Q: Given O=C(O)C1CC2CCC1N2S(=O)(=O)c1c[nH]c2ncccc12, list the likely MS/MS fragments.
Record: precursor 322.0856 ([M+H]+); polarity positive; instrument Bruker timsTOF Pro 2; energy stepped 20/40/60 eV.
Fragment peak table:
322.0859 999
118.0527 553
133.0400 367
181.0072 262
142.0865 149
124.0759 140
117.0448 102
91.0416 79
134.0384 75
80.0494 57
81.0694 33
162.0629 31
115.0543 27
